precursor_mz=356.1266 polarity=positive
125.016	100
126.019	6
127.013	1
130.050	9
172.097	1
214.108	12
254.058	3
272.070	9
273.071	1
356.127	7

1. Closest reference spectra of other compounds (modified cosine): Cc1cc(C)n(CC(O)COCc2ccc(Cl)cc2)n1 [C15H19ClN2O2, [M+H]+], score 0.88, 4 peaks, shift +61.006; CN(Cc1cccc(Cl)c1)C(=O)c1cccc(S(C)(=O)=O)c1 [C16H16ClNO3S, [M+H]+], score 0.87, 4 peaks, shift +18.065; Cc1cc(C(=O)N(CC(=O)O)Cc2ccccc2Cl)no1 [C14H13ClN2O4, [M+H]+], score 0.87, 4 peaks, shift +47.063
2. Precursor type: [M+H]+
3. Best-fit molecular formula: C17H22ClNO5
4. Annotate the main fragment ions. 272.070 C12H15ClNO4+, 214.108 C10H16NO4+, 130.050 C5H8NO3+, 125.016 C7H6Cl+
5. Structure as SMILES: C(=O)(O)CCN(C(=O)COCc1ccccc1Cl)C1CCOCC1
6. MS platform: Bruker timsTOF Pro 2
7. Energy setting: 20 eV
8. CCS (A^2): 180.1
